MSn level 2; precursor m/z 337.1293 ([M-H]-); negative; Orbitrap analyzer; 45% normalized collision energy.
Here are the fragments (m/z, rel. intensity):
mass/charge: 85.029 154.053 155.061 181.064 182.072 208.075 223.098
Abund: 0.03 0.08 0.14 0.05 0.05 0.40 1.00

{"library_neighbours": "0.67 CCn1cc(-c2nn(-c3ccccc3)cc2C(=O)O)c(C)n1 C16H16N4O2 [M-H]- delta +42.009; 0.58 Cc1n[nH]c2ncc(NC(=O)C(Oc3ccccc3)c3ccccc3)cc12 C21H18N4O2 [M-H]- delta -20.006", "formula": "C18H18N4O3", "fragments": "223.098 C13H11N4-", "smiles": "Cc1nn(-c2ccccc2)c2ncc(NC(=O)C3(O)CCOC3)cc12"}
